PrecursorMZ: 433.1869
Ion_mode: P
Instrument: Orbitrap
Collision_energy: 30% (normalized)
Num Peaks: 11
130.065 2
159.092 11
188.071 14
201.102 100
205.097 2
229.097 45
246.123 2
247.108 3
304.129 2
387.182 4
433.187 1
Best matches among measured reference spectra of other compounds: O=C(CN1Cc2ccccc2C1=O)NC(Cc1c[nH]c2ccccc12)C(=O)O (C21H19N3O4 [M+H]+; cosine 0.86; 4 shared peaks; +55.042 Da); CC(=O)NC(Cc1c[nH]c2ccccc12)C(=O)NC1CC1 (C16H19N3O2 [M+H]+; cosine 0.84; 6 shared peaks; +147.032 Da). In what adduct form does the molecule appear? [M+H]+. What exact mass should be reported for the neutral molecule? 432.1798. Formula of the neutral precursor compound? C24H24N4O4. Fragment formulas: 387.182 C23H23N4O2+; 247.108 C13H15N2O3+; 229.097 C13H13N2O2+; 201.102 C12H13N2O+; 188.071 C11H10NO2+; 159.092 C10H11N2+. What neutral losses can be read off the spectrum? CH2O2 (formic acid (or H2O + CO)) to 387.182. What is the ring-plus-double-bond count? 15. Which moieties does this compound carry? carboxylic acid, amide, methoxy, benzene ring, indole, pyrazole. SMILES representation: COc1ccc(-c2n[nH]c(C)c2CC(=O)NC(Cc2c[nH]c3ccccc23)C(=O)O)cc1.
